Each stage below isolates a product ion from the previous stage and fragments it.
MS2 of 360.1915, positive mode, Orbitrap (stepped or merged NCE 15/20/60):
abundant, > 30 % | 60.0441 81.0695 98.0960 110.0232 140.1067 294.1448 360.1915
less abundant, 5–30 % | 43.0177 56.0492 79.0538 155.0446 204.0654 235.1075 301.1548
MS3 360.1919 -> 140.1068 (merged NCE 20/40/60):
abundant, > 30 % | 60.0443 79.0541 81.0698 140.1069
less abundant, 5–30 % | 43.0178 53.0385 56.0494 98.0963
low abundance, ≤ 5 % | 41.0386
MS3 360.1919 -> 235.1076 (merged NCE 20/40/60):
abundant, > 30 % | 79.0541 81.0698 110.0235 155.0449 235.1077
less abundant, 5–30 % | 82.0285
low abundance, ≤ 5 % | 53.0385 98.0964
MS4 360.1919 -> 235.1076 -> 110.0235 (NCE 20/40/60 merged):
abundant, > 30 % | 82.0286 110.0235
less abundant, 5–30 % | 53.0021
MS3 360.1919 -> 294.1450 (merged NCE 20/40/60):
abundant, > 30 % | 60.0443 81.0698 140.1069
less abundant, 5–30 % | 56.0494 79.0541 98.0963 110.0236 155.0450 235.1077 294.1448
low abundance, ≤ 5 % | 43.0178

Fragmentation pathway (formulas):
C19H26N3O4+ -(C11H12N2O3)-> C8H14NO+
C19H26N3O4+ -(C7H11NO)-> C12H15N2O3+ -(C7H11NO)-> C5H4NO2+
C19H26N3O4+ -(C5H6)-> C14H20N3O4+
{"adduct": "[M+H]+", "formula": "C19H25N3O4", "smiles": "C(C(=O)NC1CCC(NC(C)=O)CC1)N1C(=O)C2C3C=CC(C3)C2C1=O"}
